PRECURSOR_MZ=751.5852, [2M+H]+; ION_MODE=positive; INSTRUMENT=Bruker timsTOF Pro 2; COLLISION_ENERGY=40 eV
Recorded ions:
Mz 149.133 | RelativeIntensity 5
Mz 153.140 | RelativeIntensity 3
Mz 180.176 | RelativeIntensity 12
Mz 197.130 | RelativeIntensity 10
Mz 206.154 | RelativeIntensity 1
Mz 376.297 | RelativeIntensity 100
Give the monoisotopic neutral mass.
375.2886
Chemical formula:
C22H37N3O2
Major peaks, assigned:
376.297 C22H38N3O2+, 197.130 C10H17N2O2+, 180.176 C12H22N+, 153.140 C9H17N2+, 149.133 C11H17+
Which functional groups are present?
amide, urea, piperidine
Predicted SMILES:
CC(C)C(=O)N1CCC(NC(=O)N(C)CC23CC4CC(CC(C4)C2)C3)CC1
Name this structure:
1-[(adamantan-1-yl)methyl]-1-methyl-3-[1-(2-methylpropanoyl)piperidin-4-yl]urea
